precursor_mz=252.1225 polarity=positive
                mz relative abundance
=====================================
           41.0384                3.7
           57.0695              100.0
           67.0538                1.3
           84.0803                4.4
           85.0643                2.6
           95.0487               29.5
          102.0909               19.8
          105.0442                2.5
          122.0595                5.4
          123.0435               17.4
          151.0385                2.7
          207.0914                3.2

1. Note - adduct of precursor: [M+H]+
2. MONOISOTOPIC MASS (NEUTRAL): 251.1158
3. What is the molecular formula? C13H17NO4
4. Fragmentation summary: 123.0435 C7H7O2+, 122.0595 C7H8NO+, 102.0909 C5H12NO+, 95.0487 C6H7O+, 84.0803 C5H10N+, 57.0695 C4H9+, 41.0384 C3H5+
5. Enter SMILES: CC(C)(C)C(=O)NC(C(=O)O)c1ccc(O)cc1
6. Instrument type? Orbitrap ID-X
7. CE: 60% (normalized)
